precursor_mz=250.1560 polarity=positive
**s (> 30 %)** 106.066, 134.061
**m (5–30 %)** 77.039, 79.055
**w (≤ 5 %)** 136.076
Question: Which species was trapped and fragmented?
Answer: [M+H]+
Question: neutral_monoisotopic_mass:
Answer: 249.1477
Question: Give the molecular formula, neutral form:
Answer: C13H19N3O2
Question: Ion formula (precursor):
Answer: C13H20N3O2+
Question: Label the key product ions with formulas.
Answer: 134.061 C8H8NO+; 106.066 C7H8N+; 77.039 C6H5+
Question: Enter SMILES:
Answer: Cc1ccc(C(=O)N2CCOC(CN)C2)c(C)n1
Question: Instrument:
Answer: Bruker timsTOF Pro 2
Question: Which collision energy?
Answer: 40 eV
